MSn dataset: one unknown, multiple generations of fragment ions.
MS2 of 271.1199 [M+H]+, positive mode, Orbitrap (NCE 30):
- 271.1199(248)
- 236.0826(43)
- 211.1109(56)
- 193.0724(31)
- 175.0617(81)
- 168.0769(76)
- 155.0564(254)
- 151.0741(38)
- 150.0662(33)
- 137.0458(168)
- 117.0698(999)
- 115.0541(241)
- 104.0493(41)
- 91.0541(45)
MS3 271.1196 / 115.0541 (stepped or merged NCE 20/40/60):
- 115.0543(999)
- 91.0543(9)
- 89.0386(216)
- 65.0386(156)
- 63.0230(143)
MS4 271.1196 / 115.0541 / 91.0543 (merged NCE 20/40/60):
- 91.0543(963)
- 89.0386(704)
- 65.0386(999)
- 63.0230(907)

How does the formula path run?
C14H15N4O2+, minus C5H8N4O2 gives C9H7+, minus C2 gives C7H7+
Q: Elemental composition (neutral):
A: C14H14N4O2
Q: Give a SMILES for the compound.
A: O=C(NO)c1cnc(NC2(c3ccccc3)CC2)nc1
